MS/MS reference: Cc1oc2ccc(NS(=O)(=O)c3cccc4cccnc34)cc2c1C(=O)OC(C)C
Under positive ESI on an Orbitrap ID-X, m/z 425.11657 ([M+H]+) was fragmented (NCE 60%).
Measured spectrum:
+++ (30-100%): [191.05759]
++ (5-30%): [145.05215	173.04718	190.04988]
+ (0-5%): [128.04936	146.05997	233.10483]
